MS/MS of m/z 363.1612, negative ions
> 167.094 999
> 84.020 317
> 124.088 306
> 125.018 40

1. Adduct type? [M-H]-
2. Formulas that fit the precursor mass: C16H21F5N4 (-0.4 ppm), C16H24N6O2S (+0.9 ppm), C23H25ClN2 (-5.9 ppm), C10H24ClF3N8O (-7.9 ppm), C17H29ClO6 (+8.8 ppm); 72 CHNOPSFCl formulas within 10 ppm
3. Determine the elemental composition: C16H24N6O2S
4. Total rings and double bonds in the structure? 8
5. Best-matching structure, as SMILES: Cc1nc(CC(C)C)c(NC(=O)N2CCC(n3cn[nH]c3=O)CC2)s1
6. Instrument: Bruker timsTOF Pro 2
7. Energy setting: 40 eV
8. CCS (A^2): 192.4
